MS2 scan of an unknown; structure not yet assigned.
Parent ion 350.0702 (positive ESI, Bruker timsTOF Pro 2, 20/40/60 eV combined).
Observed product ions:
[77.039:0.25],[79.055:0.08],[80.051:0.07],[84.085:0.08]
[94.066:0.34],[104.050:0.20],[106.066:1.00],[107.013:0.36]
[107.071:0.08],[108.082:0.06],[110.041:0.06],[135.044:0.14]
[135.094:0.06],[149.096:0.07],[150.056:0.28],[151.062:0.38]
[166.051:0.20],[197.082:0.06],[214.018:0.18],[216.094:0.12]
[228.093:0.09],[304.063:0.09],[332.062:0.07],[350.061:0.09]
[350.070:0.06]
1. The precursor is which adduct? [M+H]+
2. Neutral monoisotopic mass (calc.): 349.0620
3. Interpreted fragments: 151.062 C8H9NO2+; 107.013 C6H3O2+; 106.066 C7H8N+
4. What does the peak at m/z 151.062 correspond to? C8H9NO2+
5. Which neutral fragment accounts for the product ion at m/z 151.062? C8H7O4S
6. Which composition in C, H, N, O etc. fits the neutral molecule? C16H15NO6S
7. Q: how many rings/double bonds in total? 10
8. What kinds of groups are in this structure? carboxylic acid; aniline nitrogen; sulfonamide; benzene ring
9. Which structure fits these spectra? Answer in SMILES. O=C(O)Cc1cccc(NS(=O)(=O)c2cccc3c2OCCO3)c1
